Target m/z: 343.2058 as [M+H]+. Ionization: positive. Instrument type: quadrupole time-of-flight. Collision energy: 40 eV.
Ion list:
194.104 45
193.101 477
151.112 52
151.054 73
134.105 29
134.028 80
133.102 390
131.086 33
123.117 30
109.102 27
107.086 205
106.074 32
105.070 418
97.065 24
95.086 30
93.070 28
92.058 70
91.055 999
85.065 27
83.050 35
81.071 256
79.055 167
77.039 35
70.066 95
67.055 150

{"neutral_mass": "342.1977", "precursor_ion": "C17H31N2O3S+", "fragments": "133.102 C10H13+; 107.086 C8H11+; 105.070 C8H9+; 91.055 C7H7+; 81.071 C6H9+; 79.055 C6H7+; 70.066 C4H8N+; 67.055 C5H7+", "formula": "C17H30N2O3S", "rdbe": "4", "groups": "amide, sulfonamide, pyrrolidine", "smiles": "CC(C)NS(=O)(=O)C1CCN(C(=O)C2CC2C2CCCCC2)C1"}
